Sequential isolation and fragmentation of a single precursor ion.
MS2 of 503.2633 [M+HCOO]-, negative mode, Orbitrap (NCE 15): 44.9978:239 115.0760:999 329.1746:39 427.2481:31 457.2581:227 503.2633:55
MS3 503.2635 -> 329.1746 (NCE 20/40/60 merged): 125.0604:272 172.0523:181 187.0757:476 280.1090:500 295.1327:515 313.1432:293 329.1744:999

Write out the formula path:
C28H39O8- -(C8H14O4)-> C20H25O4-
- What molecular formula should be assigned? C27H38O6
- Propose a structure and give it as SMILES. CC(C)(C)CC(=O)OCC(=O)C1(O)CCC2C3CCC4=CC(=O)C=CC4(C)C3C(O)CC21C
- Known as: prednisolone tebutate
